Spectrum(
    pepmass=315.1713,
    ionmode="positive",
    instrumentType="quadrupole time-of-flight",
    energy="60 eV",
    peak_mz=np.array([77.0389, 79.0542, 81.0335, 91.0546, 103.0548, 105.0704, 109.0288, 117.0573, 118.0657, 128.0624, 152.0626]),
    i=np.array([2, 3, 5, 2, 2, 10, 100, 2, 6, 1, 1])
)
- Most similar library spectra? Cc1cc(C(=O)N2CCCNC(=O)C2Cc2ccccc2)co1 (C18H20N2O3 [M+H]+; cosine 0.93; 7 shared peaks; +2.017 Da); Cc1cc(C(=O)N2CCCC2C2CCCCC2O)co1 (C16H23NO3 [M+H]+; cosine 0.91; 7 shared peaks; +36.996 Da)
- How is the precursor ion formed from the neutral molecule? [M+H]+
- Neutral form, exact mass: 314.1630
- Candidate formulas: C15H23FN2O4 (-0.5 ppm), C18H22N2O3 (+3.1 ppm), C11H19FN8O2 (+8.0 ppm), C23H22O (-9.7 ppm); 36 CHNOPSFCl formulas within 10 ppm
- Give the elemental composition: C18H22N2O3
- Major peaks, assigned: 118.0657 C8H8N+, 109.0288 C6H5O2+, 105.0704 C8H9+
- Identify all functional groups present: amide, tertiary amine, benzene ring, morpholine, furan
- Elucidated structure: Cc1ccoc1C(=O)NCc1ccccc1CN1CCOCC1
